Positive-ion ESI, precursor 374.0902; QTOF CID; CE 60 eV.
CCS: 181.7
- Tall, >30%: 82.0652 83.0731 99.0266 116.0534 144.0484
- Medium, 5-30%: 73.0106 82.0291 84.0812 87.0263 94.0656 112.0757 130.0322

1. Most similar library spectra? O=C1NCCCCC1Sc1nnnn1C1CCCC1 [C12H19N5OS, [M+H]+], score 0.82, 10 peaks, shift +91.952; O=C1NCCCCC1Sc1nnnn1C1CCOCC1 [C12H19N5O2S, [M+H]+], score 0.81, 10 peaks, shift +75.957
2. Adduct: [M+H]+
3. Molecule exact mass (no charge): 373.0820
4. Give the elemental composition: C14H14F3N5O2S
5. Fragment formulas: 116.0534 C5H10NS+; 99.0266 C5H7S+; 84.0812 C5H10N+; 83.0731 C5H9N+; 82.0652 C5H8N+
6. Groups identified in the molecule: lactam, thioether, benzene ring, trifluoromethyl
7. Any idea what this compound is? 3-({1-[4-(trifluoromethoxy)phenyl]-1H-1,2,3,4-tetrazol-5-yl}sulfanyl)azepan-2-one
8. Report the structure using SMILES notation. O=C1NCCCCC1Sc1nnnn1-c1ccc(OC(F)(F)F)cc1
